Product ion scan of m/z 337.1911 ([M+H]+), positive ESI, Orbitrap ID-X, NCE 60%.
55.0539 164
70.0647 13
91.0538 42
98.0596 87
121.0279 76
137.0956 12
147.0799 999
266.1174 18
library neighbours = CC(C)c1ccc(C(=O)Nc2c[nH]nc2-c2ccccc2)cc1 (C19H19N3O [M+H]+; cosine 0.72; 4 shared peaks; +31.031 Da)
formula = C21H24N2O2
fragments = 147.0799 C10H11O+, 98.0596 C5H8NO+, 91.0538 C7H7+, 55.0539 C4H7+
smiles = CC(C)c1ccc(C(=O)Nc2ccc(C(=O)N3CCCC3)cc2)cc1
